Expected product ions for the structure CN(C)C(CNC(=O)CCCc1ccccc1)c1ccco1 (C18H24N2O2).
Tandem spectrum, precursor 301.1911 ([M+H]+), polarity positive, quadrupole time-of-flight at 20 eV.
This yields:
m/z  相対強度  帰属
301.191  4  C18H25N2O2+
256.134  100  C16H18NO2+
147.081  26  C10H11O+
110.061  92  C6H8NO+
Ion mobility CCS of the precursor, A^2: 167.9
